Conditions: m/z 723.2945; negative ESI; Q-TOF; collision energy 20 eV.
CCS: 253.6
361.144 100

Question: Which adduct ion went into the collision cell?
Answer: [2M-H]-
Question: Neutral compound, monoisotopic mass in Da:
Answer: 362.1512
Question: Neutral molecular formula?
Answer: C15H26N2O6S
Question: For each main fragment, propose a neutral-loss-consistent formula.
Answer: 361.144 C15H25N2O6S-
